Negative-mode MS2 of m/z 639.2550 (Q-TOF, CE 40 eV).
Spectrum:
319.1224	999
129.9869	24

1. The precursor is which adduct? [2M-H]-
2. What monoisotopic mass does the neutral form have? 320.1307
3. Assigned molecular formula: C15H20N4O2S
